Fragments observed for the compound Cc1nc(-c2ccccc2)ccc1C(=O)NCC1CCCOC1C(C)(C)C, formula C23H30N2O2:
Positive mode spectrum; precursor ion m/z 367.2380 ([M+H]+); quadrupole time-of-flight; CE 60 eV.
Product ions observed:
168.0813, 100
169.0891, 71
196.0762, 51
141.0706, 24
167.0739, 22
253.1343, 9
198.0921, 6
213.1030, 5
115.0548, 5
183.1018, 4
196.1129, 3
153.0578, 3
